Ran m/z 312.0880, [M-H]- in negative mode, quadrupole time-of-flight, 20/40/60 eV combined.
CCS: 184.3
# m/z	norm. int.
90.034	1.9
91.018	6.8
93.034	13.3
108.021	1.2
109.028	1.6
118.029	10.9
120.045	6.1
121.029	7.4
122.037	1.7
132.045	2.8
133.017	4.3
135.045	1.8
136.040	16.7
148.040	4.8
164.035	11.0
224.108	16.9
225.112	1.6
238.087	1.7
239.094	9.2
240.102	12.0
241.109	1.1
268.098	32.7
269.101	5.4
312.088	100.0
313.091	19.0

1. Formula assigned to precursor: C17H14NO5-
2. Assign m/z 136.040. C7H6NO2-
3. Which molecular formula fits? C17H15NO5
4. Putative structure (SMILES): O=C(O)c1ccc(CCNC(=O)c2cccc3c2OCO3)cc1
